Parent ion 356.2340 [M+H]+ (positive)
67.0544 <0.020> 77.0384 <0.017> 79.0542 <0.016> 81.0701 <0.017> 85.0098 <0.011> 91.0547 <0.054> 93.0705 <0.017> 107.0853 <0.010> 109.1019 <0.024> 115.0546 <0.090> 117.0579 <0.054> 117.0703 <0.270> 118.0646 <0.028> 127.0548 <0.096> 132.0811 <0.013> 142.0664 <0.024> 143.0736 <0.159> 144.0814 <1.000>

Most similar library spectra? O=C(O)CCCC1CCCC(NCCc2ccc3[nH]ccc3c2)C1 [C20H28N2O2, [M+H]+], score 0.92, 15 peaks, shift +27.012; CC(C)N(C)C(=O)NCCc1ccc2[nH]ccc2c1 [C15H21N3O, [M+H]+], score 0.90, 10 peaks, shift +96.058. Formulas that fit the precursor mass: C21H29N3O2 (+2.1 ppm), C16H35FNO4P (-5.8 ppm), C14H26FN9O (+6.4 ppm), C15H34ClN3O4 (+8.3 ppm); 31 CHNOPSFCl formulas within 10 ppm. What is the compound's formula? C21H29N3O2. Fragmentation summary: 144.0814 C10H10N+; 143.0736 C10H9N+; 127.0548 C10H7+; 117.0579 C8H7N+; 115.0546 C9H7+; 91.0547 C7H7+. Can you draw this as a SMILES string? O=C(NCCc1cccc2[nH]ccc12)NC1CCC2(CCOCC2)CC1. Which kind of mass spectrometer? Bruker timsTOF Pro 2. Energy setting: 60 eV. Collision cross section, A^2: 190.9.
